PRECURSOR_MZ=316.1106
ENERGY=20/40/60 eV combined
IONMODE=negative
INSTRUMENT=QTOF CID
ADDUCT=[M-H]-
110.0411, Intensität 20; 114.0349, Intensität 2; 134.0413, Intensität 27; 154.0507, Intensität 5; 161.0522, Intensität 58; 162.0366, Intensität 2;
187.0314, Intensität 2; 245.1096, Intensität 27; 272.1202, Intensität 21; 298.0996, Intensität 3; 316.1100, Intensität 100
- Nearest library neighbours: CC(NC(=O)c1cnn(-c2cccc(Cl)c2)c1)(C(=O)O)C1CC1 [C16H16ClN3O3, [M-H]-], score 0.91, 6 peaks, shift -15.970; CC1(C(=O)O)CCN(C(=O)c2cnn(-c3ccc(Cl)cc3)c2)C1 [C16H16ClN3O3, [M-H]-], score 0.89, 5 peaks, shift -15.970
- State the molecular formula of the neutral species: C16H16FN3O3
- RDB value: 10
- Substructure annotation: carboxylic acid, amide, benzene ring, pyrazole, aryl fluoride
- Report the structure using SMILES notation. O=C(NC(CC1CC1)C(=O)O)c1cnn(-c2ccc(F)cc2)c1
- Substance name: 3-cyclopropyl-2-{[1-(4-fluorophenyl)-1H-pyrazol-4-yl]formamido}propanoic acid
